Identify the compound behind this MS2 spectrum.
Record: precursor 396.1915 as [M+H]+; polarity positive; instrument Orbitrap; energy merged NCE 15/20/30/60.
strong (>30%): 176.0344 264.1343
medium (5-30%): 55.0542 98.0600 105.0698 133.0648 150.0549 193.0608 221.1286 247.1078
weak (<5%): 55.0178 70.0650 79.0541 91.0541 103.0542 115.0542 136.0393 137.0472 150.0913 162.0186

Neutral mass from [M+H]+: 396.1915 - 1.0073 = 395.1842 Da.
The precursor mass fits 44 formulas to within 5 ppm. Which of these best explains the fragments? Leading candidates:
C22H25N3O4 -0.7 ppm, 100%
C16H26N7O3P +1.9 ppm, 100%
C15H22FN9O3 +3.2 ppm, 100%
C19H26FN3O5 -3.6 ppm, 100%
Rather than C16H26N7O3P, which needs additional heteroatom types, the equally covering C22H25N3O4 is selected (-0.7 ppm, RDBE 12).
Fragment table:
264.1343 C13H18N3O3+, loss of C9H8O
247.1078 C13H15N2O3+, loss of C9H11NO
221.1286 C12H17N2O2+, loss of C10H9NO2
193.0608 C9H9N2O3+, loss of C13H17NO
176.0344 C9H6NO3+, loss of C13H20N2O
133.0648 C9H9O+, loss of C13H17N3O3
98.0600 C5H8NO+, loss of C17H18N2O3
These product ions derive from COc1ccc(C(=O)N2CCCC2)cc1NC(=O)NC1c2ccccc2CC1O, molecular formula C22H25N3O4.
